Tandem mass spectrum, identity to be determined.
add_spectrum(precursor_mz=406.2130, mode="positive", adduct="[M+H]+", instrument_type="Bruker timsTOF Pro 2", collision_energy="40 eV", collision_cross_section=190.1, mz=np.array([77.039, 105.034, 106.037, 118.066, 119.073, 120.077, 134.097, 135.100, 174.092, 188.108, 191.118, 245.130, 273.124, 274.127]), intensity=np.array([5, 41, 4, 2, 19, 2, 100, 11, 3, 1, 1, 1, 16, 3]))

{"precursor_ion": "C24H28N3O3+", "formula": "C24H27N3O3", "rdbe": "13", "groups": "amide, lactam, benzene ring, piperazine", "smiles": "CCc1ccccc1N1CC(C(=O)N2CCN(C(=O)c3ccccc3)CC2)CC1=O"}
